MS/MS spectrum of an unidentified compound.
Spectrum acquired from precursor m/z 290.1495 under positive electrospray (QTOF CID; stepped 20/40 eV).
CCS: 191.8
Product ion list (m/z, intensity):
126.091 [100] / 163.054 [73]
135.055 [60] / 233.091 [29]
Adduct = [M+H]+
Formula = C15H19N3O3
Smiles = CCC1NCCC1C(=O)Nc1ccc2c(c1)OCC(=O)N2
Name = 2-ethyl-N-(3-oxo-3,4-dihydro-2H-1,4-benzoxazin-7-yl)pyrrolidine-3-carboxamide
